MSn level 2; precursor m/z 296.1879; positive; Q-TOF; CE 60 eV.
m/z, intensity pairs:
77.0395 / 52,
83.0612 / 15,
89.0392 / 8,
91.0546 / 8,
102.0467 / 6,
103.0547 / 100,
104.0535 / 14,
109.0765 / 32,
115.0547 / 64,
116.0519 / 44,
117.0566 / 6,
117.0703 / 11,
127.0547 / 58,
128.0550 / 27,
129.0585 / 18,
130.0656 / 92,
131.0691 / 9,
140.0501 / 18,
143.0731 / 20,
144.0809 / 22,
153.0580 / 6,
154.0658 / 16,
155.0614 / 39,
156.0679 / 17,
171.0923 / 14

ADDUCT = [M+H]+
CANDIDATE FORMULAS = C14H22FN5O (-0.7 ppm), C16H26ClN3 (-3.1 ppm), C17H21N5 (+3.1 ppm), C9H25N7O2S (+5.4 ppm), C13H27ClFN3O (-6.9 ppm); 14 CHNOPSFCl formulas within 10 ppm
FORMULA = C17H21N5
FRAGMENTS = 171.0923 C11H11N2+, 155.0614 C10H7N2+, 154.0658 C11H8N+, 153.0580 C11H7N+, 140.0501 C10H6N+, 109.0765 C6H9N2+, 83.0612 C4H7N2+, 77.0395 C6H5+
DIAGNOSTIC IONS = 77.0395 = phenyl
NAME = [1-(1-methyl-1H-imidazol-2-yl)ethyl][(1-methyl-3-phenyl-1H-pyrazol-4-yl)methyl]amine
SMILES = CC(NCc1cn(C)nc1-c1ccccc1)c1nccn1C
